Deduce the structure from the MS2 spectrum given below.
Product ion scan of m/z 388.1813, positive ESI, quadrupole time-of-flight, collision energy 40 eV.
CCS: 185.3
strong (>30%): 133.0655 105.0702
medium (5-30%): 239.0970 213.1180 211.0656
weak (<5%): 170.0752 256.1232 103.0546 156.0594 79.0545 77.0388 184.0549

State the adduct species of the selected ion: [M+H]+. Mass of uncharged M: 387.1729. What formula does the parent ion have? C19H26N5O2S+. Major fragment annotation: 239.0970 C10H15N4OS+, 213.1180 C9H17N4S+, 211.0656 C8H11N4OS+, 170.0752 C7H12N3S+, 133.0655 C9H9O+, 105.0702 C8H9+. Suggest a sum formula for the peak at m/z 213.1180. C9H17N4S+. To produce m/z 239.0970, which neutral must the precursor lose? C9H11NO. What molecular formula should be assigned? C19H25N5O2S. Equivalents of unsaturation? 10. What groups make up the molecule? aniline nitrogen, urea, benzene ring. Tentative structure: CCc1nsc(N2CCCN(C(=O)NC3CCOc4ccccc43)CC2)n1. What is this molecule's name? N-(3,4-dihydro-2H-1-benzopyran-4-yl)-4-(3-ethyl-1,2,4-thiadiazol-5-yl)-1,4-diazepane-1-carboxamide.
